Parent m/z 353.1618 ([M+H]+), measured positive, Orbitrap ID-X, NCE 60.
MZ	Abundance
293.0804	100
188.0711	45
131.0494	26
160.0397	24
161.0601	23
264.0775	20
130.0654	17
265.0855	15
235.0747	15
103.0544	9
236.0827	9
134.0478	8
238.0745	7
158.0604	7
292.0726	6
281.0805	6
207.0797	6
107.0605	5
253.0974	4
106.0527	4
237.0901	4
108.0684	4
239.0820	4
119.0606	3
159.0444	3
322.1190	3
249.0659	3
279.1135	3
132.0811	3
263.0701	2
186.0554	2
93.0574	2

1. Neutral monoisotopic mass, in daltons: 352.1535
2. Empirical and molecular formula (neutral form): C19H20N4O3
3. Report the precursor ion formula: C19H21N4O3+
4. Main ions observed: 188.0711 C11H10NO2+, 160.0397 C9H6NO2+, 131.0494 C9H7O+
5. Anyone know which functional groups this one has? aniline nitrogen, urea, benzene ring
6. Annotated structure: CNC(=O)N1N=C(c2ccc(N)cc2)c2cc3c(cc2CC1C)OCO3
